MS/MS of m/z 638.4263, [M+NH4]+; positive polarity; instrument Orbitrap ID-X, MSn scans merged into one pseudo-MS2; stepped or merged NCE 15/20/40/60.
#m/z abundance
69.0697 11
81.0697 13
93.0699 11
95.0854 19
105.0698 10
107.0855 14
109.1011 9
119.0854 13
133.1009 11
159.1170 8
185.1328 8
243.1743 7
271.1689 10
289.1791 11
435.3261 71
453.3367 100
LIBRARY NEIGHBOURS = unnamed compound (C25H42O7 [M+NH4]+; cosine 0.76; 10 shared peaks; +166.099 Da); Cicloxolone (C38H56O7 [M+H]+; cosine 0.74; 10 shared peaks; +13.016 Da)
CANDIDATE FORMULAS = C35H56O9 (+0.1 ppm), C27H58ClFN4O8 (-0.4 ppm), C24H59Cl2N10O2P (-2.0 ppm), C24H58ClFN10OS2 (+2.5 ppm), C37H58F2OS2 (+4.4 ppm); 129 CHNOPSFCl formulas within 5 ppm
FORMULA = C35H56O9
PRECURSOR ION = C35H60NO9+
DIAGNOSTIC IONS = 69.0697 = prenyl cation
CLASS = Steroidal glycosides
SMILES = CC(=CCCC(C)C1CC(O)C2(C)C3CCC4C(C)(C)C(OC5OCC(O)C(O)C5O)CCC45CC35CC(O)C12C)C(=O)O
